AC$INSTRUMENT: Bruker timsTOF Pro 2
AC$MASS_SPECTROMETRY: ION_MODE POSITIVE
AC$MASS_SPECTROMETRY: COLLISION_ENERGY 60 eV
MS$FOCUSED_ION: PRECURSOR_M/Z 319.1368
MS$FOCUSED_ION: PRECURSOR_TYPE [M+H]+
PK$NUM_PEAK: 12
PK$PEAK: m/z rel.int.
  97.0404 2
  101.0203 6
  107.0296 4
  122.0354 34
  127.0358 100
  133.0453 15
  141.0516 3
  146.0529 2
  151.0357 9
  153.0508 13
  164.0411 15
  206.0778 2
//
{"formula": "C16H16F2N4O", "smiles": "C(=O)(Nc1ccnnc1)N1CCCC(c2ccc(F)c(F)c2)C1"}
